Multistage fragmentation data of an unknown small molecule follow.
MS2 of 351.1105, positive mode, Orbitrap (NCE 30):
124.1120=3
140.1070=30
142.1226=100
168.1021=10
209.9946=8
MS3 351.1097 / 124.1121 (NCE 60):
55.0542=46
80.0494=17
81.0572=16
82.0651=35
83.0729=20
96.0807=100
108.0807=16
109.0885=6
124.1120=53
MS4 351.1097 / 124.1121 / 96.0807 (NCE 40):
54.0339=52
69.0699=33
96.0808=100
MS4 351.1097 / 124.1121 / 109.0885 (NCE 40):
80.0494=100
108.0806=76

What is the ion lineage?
C13H18F3N4O2S+, minus C5H4F3N3O2S gives C8H14N+, minus C2H4 gives C6H10N+
C13H18F3N4O2S+, minus C5H4F3N3O2S gives C8H14N+, minus CH3 gives C7H11N+
Q: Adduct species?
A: [M+H]+
Q: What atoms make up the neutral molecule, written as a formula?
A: C13H17F3N4O2S
Q: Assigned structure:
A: O=C(Nc1nnc(CC(F)(F)F)s1)N1CCCC1C1CCCO1
